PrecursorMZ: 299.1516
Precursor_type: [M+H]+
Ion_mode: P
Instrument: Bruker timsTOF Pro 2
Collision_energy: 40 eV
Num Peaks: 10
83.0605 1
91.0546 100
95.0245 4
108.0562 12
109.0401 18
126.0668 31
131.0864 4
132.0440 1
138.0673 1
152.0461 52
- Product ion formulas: 152.0461 C6H6N3O2+; 131.0864 C10H11+; 126.0668 C5H8N3O+; 109.0401 C5H5N2O+; 108.0562 C5H6N3+; 95.0245 C4H3N2O+; 91.0546 C7H7+
- Fragment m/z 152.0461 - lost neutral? C10H13N
- Diagnostic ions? 91.0546 = benzyl/tropylium
- Write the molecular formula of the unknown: C16H18N4O2
- Sum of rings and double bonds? 10
- Any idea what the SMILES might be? COc1nccc(NC(=O)N2CC(C)C2c2ccccc2)n1
